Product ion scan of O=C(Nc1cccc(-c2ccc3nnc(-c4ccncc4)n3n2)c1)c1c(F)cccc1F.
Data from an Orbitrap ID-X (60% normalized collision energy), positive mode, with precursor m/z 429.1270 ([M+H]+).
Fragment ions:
79.041 (72), 91.054 (73), 105.045 (133), 141.015 (999, C7H3F2O+), 143.060 (34), 184.076 (29), 232.057 (39, C13H8F2NO+), 233.095 (97), 234.103 (38), 243.079 (28), 244.087 (85), 259.098 (141), 260.106 (105), 262.098 (29), 375.105 (38), 429.127 (93, C23H15F2N6O+)
